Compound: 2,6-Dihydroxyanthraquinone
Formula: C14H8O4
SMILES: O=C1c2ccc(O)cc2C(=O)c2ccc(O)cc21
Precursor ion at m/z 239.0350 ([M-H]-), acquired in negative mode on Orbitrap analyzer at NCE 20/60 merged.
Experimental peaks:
239.0341|100 <C14H7O4->; 211.0395|14 <C13H7O3->; 167.0501|12 <C12H7O->; 210.0317|11 <C13H6O3->; 195.0447|9 <C13H7O2->; 182.0370|6 <C12H6O2->; 153.0345|3; 183.0449|3 <C12H7O2->; 238.0263|3; 139.0553|3; 141.0345|2
